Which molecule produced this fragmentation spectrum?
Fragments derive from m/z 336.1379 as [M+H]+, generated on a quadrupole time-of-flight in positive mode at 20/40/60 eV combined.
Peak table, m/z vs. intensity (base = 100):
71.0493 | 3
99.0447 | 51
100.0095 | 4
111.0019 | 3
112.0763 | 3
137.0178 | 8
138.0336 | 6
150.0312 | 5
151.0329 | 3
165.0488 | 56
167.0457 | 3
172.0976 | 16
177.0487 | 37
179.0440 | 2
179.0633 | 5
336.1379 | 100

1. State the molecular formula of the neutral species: C16H21N3O3S
2. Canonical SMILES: COC(=O)CC1CN(Cc2c(C3CC3)nc3sccn23)CCO1
